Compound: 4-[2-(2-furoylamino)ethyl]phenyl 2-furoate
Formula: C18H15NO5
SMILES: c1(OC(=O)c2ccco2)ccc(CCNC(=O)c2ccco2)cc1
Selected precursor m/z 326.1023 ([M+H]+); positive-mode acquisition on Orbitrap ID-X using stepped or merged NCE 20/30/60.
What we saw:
95.0125	1.00
128.0618	0.04
143.0855	0.05
187.0753	0.03
215.0704	0.29
258.0761	0.07
326.1022	0.37
